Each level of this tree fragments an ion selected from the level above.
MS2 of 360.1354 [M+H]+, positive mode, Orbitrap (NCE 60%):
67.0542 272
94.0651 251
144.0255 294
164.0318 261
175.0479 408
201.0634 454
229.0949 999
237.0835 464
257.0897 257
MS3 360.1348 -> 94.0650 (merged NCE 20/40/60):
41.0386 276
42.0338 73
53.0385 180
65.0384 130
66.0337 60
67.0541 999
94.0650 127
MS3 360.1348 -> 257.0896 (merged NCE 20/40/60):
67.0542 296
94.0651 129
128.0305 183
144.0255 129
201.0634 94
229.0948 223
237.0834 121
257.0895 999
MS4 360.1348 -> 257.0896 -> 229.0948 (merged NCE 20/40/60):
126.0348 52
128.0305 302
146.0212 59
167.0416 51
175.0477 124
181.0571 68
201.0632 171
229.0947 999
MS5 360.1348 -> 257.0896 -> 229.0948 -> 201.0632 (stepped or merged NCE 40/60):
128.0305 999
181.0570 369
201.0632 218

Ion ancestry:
C16H21F3N3OS+ -(C10H13F3N2OS)-> C6H8N+
C16H21F3N3OS+ -(C4H9NS)-> C12H12F3N2O+ -(CO)-> C11H12F3N2+ -(C2H4)-> C9H8F3N2+
FORMULA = C16H20F3N3OS
SMILES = O=C(C1CCCN(c2ncccc2C(F)(F)F)C1)N1CCSCC1
